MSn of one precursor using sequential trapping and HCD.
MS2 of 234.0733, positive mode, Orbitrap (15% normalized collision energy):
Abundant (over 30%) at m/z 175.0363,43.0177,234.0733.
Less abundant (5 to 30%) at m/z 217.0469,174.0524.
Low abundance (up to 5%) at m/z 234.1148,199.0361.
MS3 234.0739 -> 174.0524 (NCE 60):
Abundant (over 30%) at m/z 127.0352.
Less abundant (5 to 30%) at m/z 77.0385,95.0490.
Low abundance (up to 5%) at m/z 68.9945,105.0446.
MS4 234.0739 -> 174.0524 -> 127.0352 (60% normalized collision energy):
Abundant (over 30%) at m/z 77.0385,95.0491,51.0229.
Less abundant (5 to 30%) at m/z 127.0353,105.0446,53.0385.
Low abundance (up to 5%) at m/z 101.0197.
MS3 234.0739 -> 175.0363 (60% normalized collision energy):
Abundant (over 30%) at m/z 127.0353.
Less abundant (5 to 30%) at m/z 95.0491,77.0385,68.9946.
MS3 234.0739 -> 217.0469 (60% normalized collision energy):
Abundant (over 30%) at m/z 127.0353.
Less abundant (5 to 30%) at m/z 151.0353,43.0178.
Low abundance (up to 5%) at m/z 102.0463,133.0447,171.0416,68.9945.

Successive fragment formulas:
C10H11F3NO2+ -(C2H4O2)-> C8H7F3N+ -(CH2FN)-> C7H5F2+
C10H11F3NO2+ -(C2H5NO)-> C8H6F3O+
C10H11F3NO2+ -(H3N)-> C10H8F3O2+
ADDUCT: [M+H]+
FORMULA: C10H10F3NO2
SMILES: C(=O)(O)CC(N)c1ccc(C(F)(F)F)cc1
